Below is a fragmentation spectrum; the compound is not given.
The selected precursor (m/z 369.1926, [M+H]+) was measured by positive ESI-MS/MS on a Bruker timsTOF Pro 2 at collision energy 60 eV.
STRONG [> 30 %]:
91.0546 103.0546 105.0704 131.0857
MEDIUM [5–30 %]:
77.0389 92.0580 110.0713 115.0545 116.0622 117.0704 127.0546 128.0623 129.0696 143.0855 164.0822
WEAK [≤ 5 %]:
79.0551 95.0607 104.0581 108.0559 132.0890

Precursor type [M+H]+; M(neutral) = 369.1926 - 1.0073 = 368.1853 Da.
Filtering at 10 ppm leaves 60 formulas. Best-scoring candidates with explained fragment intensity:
C20H24N4O3 +1.3 ppm, 100%
C17H25FN4O4 -1.8 ppm, 100%
C14H25N8O2P +4.1 ppm, 100%
C13H21FN10O2 +5.5 ppm, 100%
Result: C20H24N4O3 (+1.3 ppm, RDBE 11). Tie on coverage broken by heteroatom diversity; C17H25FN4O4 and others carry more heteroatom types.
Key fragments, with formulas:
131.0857 C10H11+, loss of C10H14N4O3
129.0696 C10H9+, loss of C10H16N4O3
128.0623 C10H8+, loss of C10H17N4O3
117.0704 C9H9+, loss of C11H16N4O3
115.0545 C9H7+, loss of C11H18N4O3
110.0713 C5H8N3+, loss of C15H17NO3
105.0704 C8H9+, loss of C12H16N4O3
103.0546 C8H7+, loss of C12H18N4O3
91.0546 C7H7+, loss of C13H18N4O3
Structural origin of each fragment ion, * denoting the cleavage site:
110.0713 *CN(*)c1cnn(C)c1
Answer: N-[1-(1-methyl-1H-pyrazol-4-yl)-2-oxopyrrolidin-3-yl]-4-phenyloxane-4-carboxamide; C20H24N4O3; Cn1cc(N2CCC(NC(=O)C3(c4ccccc4)CCOCC3)C2=O)cn1
